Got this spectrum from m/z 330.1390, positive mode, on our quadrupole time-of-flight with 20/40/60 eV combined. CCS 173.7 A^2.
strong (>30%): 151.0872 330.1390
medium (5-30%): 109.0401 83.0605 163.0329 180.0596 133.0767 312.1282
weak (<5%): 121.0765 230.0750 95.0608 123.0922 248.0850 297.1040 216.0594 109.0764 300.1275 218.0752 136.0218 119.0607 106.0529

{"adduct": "[M+H]+", "formula": "C16H19N5OS", "rdbe": "10", "groups": "aniline nitrogen, thiophene, imidazole, pyrimidine", "smiles": "Cc1nc(NC2CCOC2c2nccn2C)c2c(C)csc2n1", "name": "2,5-dimethyl-N-[(2S,3S)-2-(1-methyl-1H-imidazol-2-yl)oxolan-3-yl]thieno[2,3-d]pyrimidin-4-amine"}
